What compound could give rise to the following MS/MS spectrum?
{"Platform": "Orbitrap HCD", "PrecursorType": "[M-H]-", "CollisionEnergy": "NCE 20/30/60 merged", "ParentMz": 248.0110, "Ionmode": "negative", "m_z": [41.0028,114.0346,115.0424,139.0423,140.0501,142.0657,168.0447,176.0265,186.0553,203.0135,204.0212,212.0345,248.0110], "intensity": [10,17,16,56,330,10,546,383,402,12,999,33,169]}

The [M-H]- assignment implies a neutral mass of 248.0110 + 1.0073 = 249.0183 Da.
formula_candidates=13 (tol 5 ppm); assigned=C12H8ClNO3; error=-4.0 ppm; rdbe=9
Diagnostic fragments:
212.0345 C12H6NO3-, loss of hydrogen chloride (ClH)
204.0212 C11H7ClNO-, loss of carbon dioxide (CO2)
176.0265 C10H7ClN-, loss of C2O3
168.0447 C11H6NO-, loss of CHClO2
140.0501 C10H6N-, loss of C2HClO3
139.0423 C10H5N-, loss of C2H2ClO3
Identity: 1-(3-chlorophenyl)-6-oxo-1,6-dihydropyridine-3-carboxylic acid, C12H8ClNO3, structure O=C(O)c1ccc(=O)n(-c2cccc(Cl)c2)c1.
